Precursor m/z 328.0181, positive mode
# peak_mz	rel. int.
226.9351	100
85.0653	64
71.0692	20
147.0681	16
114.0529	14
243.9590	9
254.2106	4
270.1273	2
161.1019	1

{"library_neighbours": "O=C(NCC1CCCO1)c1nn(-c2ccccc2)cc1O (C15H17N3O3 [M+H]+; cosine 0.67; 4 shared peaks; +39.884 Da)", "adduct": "[M+H]+", "formula": "C13H14BrNO4", "fragments": "243.9590 C8H7BrNO3+, 226.9351 C8H4BrO3+, 147.0681 C9H9NO+, 85.0653 C5H9O+", "smiles": "COC1CC(NC(=O)c2cc(Br)cc(C(=O)O)c2)C1", "instrument": "Bruker timsTOF Pro 2", "collision_energy": "40 eV", "ccs": "244.1"}
